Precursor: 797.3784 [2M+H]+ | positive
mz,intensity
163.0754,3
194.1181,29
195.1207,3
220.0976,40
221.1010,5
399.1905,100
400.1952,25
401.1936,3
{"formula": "C22H26N2O5", "fragments": "399.1905 C22H27N2O5+; 220.0976 C12H14NO3+; 194.1181 C11H16NO2+", "smiles": "COc1cc2c(cc1OC)CN(C(=O)NCCc1ccc3c(c1)OCCO3)CC2", "instrument": "Bruker timsTOF Pro 2", "collision_energy": "40 eV", "ccs": "274.4"}
